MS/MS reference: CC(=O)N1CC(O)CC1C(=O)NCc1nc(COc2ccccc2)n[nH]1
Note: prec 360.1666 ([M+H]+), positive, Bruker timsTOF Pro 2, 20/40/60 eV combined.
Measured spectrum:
# +++ > 30 %
86.0609 128.0711
# ++ 5–30 %
156.0662 342.1567 360.1672 68.0503 205.1093 188.0825
# + ≤ 5 %
249.1223
CCS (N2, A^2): 187.4
